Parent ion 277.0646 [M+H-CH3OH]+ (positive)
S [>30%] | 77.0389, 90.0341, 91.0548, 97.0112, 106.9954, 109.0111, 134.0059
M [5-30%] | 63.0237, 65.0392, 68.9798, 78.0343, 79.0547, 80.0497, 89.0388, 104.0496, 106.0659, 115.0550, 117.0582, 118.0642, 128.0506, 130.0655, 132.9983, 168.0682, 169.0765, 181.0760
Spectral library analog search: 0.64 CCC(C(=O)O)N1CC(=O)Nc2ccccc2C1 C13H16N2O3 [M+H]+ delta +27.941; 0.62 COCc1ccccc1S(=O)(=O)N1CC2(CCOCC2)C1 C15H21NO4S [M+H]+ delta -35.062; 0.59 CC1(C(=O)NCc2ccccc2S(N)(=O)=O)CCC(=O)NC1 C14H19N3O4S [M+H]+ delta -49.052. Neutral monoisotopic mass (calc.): 308.0831. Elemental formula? C14H16N2O4S. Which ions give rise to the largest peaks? 109.0111 C6H5S+; 106.9954 C6H3S+; 91.0548 C7H7+; 90.0341 C6H4N+; 77.0389 C6H5+. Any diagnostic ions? 91.0548 = benzyl/tropylium, 77.0389 = phenyl. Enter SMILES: COCc1ccccc1S(=O)(=O)Nc1nocc1C1CC1. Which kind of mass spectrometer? Bruker timsTOF Pro 2. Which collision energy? 60 eV. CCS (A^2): 155.5.
